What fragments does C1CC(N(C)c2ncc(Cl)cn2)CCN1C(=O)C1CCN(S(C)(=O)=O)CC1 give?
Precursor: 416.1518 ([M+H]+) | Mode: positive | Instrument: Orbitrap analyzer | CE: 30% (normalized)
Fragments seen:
84.0806:100;
162.0583:62;
190.0533:45;
273.1271:22;
227.1060:17;
416.1519:15;
208.0639:13;
144.0322:5;
56.0494:3
